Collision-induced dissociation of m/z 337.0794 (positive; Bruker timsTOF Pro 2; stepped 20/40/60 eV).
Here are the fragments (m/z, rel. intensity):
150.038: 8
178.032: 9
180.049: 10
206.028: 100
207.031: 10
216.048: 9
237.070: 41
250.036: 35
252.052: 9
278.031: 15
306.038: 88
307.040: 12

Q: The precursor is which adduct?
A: [M+H]+
Q: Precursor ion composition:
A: C14H17N4O2S2+
Q: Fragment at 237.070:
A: C11H13N2O2S+
Q: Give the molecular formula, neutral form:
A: C14H16N4O2S2
Q: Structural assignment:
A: Cc1nnsc1C(=O)Nc1sc2c(c1C(=O)NC)CCCC2
Q: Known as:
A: 4-methyl-N-[3-(methylcarbamoyl)-4,5,6,7-tetrahydro-1-benzothiophen-2-yl]-1,2,3-thiadiazole-5-carboxamide
